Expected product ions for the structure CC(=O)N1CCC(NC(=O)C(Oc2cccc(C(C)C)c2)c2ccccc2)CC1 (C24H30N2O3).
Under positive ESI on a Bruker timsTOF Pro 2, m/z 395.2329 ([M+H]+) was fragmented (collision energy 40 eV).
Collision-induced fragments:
m/z & Intensity \\
82.0659 & 1000 \\
84.0816 & 701 \\
91.0549 & 135 \\
124.0764 & 218 \\
126.0920 & 646 \\
143.1190 & 53 \\
146.0968 & 531 \\
147.0812 & 117 \\
183.0809 & 55 \\
217.1350 & 161 \\
225.1281 & 327 \\
231.1498 & 70 \\
